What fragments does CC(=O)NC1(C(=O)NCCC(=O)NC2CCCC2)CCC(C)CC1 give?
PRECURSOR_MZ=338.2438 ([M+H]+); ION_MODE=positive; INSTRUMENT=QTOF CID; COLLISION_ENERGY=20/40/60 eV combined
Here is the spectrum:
mass | Relative
--- | ---
338.245 | 4
320.234 | 7
182.118 | 5
157.134 | 100
154.123 | 27
140.108 | 12
139.124 | 2
128.108 | 2
112.113 | 86
95.086 | 14
86.097 | 8
72.045 | 3
